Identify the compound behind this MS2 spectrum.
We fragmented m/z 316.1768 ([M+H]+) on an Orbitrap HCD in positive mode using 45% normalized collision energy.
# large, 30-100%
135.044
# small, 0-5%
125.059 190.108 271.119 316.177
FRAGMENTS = 135.044 C8H7O2+
FORMULA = C16H21N5O2
RDBE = 9
SMILES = COc1ccc(C(=O)Nc2cnc(N(C)C)nc2N(C)C)cc1
